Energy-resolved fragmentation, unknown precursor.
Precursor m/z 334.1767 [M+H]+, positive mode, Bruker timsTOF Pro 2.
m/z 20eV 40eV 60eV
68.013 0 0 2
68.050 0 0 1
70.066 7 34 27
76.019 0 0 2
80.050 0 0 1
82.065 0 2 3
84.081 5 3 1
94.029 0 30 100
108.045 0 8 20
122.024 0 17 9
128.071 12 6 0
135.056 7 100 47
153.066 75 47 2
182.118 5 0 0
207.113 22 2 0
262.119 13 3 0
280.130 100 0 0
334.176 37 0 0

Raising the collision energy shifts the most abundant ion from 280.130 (C13H18N3O4+) to 94.029 (C5H4NO+).
Determine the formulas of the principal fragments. 280.130 C13H18N3O4+; 262.119 C13H16N3O3+; 207.113 C11H15N2O2+; 153.066 C7H9N2O2+; 135.056 C7H7N2O+; 128.071 C6H10NO2+; 122.024 C6H4NO2+; 108.045 C6H6NO+. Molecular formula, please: C17H23N3O4. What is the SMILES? CNC(=O)c1cc(OC2CCN(C(=O)COCC3CC3)C2)ccn1.
